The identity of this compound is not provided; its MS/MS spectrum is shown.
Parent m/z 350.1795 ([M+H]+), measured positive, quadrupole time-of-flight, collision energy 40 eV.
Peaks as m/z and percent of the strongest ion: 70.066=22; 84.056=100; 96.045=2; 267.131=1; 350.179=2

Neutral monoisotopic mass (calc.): 349.1714
Which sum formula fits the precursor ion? C17H22F2N5O+
Can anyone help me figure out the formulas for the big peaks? 84.056 C3H6N3+, 70.066 C4H8N+
Formula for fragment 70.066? C4H8N+
For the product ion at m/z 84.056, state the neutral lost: C14H16F2N2O
Which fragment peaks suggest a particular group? 70.066 = pyrrolinium (proline/pyrrolidine immonium)
Deduce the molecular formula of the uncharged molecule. C17H21F2N5O
What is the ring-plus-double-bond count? 9
What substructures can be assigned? urea; benzene ring; pyrrolidine; aryl fluoride
Structure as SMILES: CC(CNC(=O)N1CCCC1c1nncn1C)c1ccc(F)c(F)c1
